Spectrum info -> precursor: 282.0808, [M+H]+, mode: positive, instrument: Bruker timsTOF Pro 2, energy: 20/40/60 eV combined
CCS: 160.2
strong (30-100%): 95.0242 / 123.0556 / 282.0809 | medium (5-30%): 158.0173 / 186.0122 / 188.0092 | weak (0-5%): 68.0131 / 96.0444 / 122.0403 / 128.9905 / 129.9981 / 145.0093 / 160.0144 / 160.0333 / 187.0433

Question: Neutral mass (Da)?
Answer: 281.0731
Question: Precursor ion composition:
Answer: C13H14ClFN3O+
Question: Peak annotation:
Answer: 186.0122 C8H6ClFNO+; 123.0556 C6H7N2O+; 95.0242 C4H3N2O+
Question: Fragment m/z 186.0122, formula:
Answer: C8H6ClFNO+
Question: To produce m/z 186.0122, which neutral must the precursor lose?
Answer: C5H8N2
Question: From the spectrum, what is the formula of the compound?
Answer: C13H13ClFN3O
Question: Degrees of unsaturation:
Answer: 8
Question: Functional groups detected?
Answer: amide; benzene ring; pyrazole; aryl fluoride; aryl chloride
Question: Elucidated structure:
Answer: CCn1cc(C(=O)N(C)c2ccc(F)c(Cl)c2)cn1
